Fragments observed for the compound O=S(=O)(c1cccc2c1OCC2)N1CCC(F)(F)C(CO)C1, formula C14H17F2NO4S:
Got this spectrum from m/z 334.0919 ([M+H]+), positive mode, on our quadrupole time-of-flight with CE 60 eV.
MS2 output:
low (<5%):
77.0393, 79.0549, 107.0497, 135.0447
mid (5-30%):
65.0391, 119.0496
high (>30%):
91.0548
